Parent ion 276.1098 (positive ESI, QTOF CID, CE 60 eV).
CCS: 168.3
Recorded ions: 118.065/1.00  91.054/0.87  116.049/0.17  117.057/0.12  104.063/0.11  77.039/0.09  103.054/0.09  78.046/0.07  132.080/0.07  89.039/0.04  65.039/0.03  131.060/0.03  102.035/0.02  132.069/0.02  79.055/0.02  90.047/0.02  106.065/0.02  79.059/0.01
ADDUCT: [M+H]+
CANDIDATE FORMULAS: C9H14FN5O4 (-1.7 ppm), C12H13N5O3 (+2.5 ppm), C10H18N3O4P (-3.5 ppm), C7H14ClN9O (+5.6 ppm), C8H19ClFN3O4 (-8.3 ppm); 24 CHNOPSFCl formulas within 10 ppm
FORMULA: C12H13N5O3
FRAGMENTS: 91.054 C7H7+, 89.039 C7H5+, 78.046 C6H6+, 77.039 C6H5+
DIAGNOSTIC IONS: 77.039 = phenyl
GROUPS: carboxylic acid, amide, benzene ring
SMILES: Cc1ccc(-c2nnn(CC(=O)NCC(=O)O)n2)cc1
